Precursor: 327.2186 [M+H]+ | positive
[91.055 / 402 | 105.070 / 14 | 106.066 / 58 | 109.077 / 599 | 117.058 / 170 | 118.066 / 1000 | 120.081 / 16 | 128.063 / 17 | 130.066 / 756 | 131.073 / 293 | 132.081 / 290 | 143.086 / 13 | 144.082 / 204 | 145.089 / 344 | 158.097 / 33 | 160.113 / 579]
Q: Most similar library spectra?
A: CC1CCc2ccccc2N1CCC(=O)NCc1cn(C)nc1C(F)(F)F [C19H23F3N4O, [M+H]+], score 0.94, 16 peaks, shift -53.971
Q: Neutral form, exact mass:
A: 326.2107
Q: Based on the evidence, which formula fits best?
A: C19H26N4O
Q: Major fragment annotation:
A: 130.066 C9H8N+, 118.066 C8H8N+, 109.077 C6H9N2+
Q: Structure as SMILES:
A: N1(CCC(=O)NCc2cnn(C)c2C)c2ccccc2CCC1C
Q: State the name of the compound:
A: N-[(1,5-dimethyl-1H-pyrazol-4-yl)methyl]-3-(2-methyl-1,2,3,4-tetrahydroquinolin-1-yl)propanamide
Q: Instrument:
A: Bruker timsTOF Pro 2
Q: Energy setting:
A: 60 eV
Q: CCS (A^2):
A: 184.7
